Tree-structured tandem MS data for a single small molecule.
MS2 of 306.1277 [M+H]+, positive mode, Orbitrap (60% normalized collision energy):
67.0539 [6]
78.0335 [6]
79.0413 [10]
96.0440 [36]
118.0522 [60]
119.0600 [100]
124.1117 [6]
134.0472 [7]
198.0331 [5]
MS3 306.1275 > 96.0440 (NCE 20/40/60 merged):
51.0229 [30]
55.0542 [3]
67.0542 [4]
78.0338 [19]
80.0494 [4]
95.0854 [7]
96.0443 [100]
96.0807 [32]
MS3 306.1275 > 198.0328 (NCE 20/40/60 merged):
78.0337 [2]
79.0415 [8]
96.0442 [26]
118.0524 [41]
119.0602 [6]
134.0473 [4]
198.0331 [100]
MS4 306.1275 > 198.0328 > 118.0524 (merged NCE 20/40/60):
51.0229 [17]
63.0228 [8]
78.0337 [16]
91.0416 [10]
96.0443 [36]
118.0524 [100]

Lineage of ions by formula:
C15H20N3O2S+ -(C8H12)-> C7H8N3O2S+ -(H2NO2S)-> C7H6N2+
FORMULA	C15H19N3O2S
SMILES	O=S(=O)(c1cnc2ccccn12)N1CCCC(C2CC2)C1
